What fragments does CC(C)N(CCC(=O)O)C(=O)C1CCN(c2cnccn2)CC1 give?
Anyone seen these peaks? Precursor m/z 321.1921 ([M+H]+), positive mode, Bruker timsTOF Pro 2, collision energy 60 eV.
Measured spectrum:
108.0562 | 100 / 134.0721 | 35 / 79.0297 | 18 / 160.0898 | 11
162.1025 | 11 / 107.0606 | 10 / 81.0443 | 8 / 146.0720 | 8
133.0640 | 7 / 117.0457 | 6 / 145.0764 | 6 / 172.0875 | 6
